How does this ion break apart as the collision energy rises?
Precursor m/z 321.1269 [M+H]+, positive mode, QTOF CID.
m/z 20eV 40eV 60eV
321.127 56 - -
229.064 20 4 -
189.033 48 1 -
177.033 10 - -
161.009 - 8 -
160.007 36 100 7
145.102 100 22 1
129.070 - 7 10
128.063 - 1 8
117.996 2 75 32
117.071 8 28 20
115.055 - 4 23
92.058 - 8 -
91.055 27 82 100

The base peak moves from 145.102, C11H13+, at the lowest energy to 91.055, C7H7+, at the highest.
FRAGMENTS: 229.064 C9H13N2O3S+, 189.033 C6H9N2O3S+, 160.007 C5H6NO3S+, 145.102 C11H13+, 117.996 C3H4NO2S+, 117.071 C9H9+, 115.055 C9H7+, 91.055 C7H7+
FORMULA: C16H20N2O3S
SMILES: c1ccc(CC2CCCN2S(=O)(=O)c2c(C)noc2C)cc1
